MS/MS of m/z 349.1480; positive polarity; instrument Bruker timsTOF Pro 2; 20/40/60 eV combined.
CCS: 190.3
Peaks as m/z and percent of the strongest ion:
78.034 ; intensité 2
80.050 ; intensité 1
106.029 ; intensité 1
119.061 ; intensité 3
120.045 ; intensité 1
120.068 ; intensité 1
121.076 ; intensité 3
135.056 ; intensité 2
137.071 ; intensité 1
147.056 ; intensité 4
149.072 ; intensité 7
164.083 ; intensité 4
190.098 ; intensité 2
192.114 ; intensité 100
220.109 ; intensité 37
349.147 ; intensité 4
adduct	[M+H]+
formula	C17H18F2N4O2
smiles	c1c(F)cc(F)cc1NC(=O)CN(C)c1ccc(C(=O)NCC)cn1
